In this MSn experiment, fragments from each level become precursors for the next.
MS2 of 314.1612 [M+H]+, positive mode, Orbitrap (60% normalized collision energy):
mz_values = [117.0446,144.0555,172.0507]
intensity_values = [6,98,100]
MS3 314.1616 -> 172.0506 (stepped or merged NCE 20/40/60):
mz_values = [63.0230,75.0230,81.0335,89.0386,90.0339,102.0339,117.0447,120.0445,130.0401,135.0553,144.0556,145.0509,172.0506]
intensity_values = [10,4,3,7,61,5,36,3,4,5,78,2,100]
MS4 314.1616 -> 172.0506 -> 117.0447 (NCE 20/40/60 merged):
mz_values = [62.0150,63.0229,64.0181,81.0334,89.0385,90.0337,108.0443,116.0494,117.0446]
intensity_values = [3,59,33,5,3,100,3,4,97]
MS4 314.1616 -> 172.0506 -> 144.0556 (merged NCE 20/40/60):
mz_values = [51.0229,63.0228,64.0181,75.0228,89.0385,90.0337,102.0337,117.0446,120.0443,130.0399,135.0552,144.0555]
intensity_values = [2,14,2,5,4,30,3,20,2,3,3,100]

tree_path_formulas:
C16H20N5O2+ -(C7H14N2O)-> C9H6N3O+ -(C2HNO)-> C7H5N2+
C16H20N5O2+ -(C7H14N2O)-> C9H6N3O+ -(CO)-> C8H6N3+
Formula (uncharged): C16H19N5O2
Any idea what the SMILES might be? CNC(=O)C1CCCCN1C(=O)c1cccc(-c2ncn[nH]2)c1
